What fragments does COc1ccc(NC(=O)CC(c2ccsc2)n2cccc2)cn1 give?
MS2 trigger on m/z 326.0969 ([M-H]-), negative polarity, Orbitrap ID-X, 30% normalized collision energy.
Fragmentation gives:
s, >30%: 66.034 [C4H4N-], 176.053 [C10H10NS-], 259.054 [C13H11N2O2S-], 326.096 [C17H16N3O2S-]. m, 5-30%: 108.032 [C5H4N2O-], 123.056 [C6H7N2O-], 135.019 [C6H3N2O2-], 311.073 [C16H13N3O2S-].
